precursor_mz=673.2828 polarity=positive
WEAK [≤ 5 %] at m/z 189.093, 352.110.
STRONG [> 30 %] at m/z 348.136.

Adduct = [2M+Na]+
Neutral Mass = 325.1460
Formula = C15H23N3O3S
Smiles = CC(C)NS(=O)(=O)N1CCCNC(=O)C1Cc1ccccc1
Instrument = Bruker timsTOF Pro 2
Collision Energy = 20 eV
Ccs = 292.5
